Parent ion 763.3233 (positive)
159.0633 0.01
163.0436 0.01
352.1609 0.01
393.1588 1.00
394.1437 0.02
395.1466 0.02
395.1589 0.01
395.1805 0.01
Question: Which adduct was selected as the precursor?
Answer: [2M+Na]+
Question: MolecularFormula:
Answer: C16H26N4O4S
Question: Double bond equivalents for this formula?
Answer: 6
Question: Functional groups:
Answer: amide, sulfonamide, piperazine, pyrazole
Question: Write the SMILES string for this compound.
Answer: CC1Cc2c(C(=O)N3CCN(S(C)(=O)=O)CC3(C)C)n[nH]c2C(C)O1
Question: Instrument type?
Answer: Bruker timsTOF Pro 2
Question: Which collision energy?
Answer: 60 eV
Question: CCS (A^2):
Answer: 265.9
